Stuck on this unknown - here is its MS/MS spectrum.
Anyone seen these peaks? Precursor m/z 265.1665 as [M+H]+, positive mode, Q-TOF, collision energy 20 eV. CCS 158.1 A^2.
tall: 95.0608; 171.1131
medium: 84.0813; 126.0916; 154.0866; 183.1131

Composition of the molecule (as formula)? C13H20N4O2
Proposed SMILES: CC(=O)N1CCC(C)(C(=O)NCc2c[nH]nc2C)C1
